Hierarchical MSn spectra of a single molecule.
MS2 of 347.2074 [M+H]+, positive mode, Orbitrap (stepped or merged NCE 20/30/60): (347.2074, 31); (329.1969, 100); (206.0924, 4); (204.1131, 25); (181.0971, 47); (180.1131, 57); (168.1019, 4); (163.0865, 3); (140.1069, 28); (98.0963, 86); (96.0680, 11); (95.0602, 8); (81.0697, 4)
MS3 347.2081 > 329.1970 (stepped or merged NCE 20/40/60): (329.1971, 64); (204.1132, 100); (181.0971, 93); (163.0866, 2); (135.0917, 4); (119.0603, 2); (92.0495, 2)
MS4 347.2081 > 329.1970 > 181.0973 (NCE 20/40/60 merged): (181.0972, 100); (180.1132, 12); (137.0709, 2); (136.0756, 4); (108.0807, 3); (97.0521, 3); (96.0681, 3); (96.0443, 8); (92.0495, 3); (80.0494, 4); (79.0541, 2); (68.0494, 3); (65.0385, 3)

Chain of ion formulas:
C18H27N4O3+ -(H2O)-> C18H25N4O2+ -(C9H12N2)-> C9H13N2O2+
FORMULA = C18H26N4O3
SMILES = CC(=O)NC1(C(=O)Nc2ccc(N3CCOCC3)cn2)CCCCC1
